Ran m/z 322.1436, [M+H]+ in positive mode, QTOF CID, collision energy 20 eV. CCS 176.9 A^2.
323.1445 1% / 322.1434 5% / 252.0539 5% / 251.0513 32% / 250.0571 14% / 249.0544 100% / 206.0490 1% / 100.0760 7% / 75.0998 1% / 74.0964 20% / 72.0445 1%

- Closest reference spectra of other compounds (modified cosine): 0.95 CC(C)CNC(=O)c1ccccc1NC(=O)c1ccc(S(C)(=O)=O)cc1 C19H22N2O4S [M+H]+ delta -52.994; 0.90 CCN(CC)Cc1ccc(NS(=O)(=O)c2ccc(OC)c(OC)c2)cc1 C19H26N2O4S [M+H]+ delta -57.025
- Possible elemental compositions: C15H20ClN5O (+2.1 ppm), C10H20ClF4N5 (+6.2 ppm), C14H24ClNO5 (+6.3 ppm), C16H23N3S2 (+9.3 ppm); 39 CHNOPSFCl formulas within 10 ppm
- Provide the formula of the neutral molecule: C15H20ClN5O
- Formula, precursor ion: C15H21ClN5O+
- Name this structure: 1-{2-[3-(4-chlorophenyl)-1H-1,2,4-triazol-5-yl]ethyl}-3,3-diethylurea
- Top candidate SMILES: CCN(CC)C(=O)NCCc1nc(-c2ccc(Cl)cc2)n[nH]1
